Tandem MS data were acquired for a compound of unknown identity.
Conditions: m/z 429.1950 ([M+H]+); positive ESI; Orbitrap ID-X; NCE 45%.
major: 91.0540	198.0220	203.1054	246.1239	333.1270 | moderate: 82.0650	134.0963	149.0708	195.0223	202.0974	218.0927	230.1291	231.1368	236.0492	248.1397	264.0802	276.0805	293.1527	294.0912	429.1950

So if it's [M+H]+, the molecule itself is 429.1950 - 1.0073 = 428.1877 Da.
Candidates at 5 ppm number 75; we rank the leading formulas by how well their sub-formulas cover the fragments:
C14H24N10O6 -0.7 ppm, 93%
C15H28N10OS2 -2.7 ppm, 93%
C22H28N4O3S -1.1 ppm, 90%
C13H30FN8O3PS -1.4 ppm, 87%
C14H30ClFN8O2S -1.8 ppm, 81%
Coverage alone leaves C22H28N4O3S and C14H24N10O6 tied. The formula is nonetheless C22H28N4O3S (-1.1 ppm, RDBE 11).
Reading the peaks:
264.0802 C12H14N3O2S+, loss of C10H15NO
230.1291 C13H16N3O+, loss of C9H13NO2S
202.0974 C11H12N3O+, loss of C11H17NO2S
134.0963 C9H12N+, loss of C13H17N3O3S
91.0540 C7H7+, loss of C15H22N4O3S; benzyl/tropylium
Substructures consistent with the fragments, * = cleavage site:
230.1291 *c1c(C)c(-c2nnc(C3CCC3)o2)n(C)c1C
134.0963 *N(CC)Cc1ccccc1
91.0540 *Cc1ccccc1
The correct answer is N-benzyl-5-(5-cyclobutyl-1,3,4-oxadiazol-2-yl)-N-ethyl-1,2,4-trimethyl-1H-pyrrole-3-sulfonamide, C22H28N4O3S, SMILES CCN(Cc1ccccc1)S(=O)(=O)c1c(C)c(-c2nnc(C3CCC3)o2)n(C)c1C.
